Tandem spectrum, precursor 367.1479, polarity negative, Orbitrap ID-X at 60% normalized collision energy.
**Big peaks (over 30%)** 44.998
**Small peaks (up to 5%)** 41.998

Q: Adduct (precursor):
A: [M+HCOO]-
Q: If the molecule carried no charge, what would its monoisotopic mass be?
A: 322.1493
Q: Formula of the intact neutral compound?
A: C17H20F2N2O2
Q: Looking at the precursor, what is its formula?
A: C18H21F2N2O4-
Q: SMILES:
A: NC(=O)c1cccc2c1CCCN2C(=O)C1CCC(F)(F)CC1
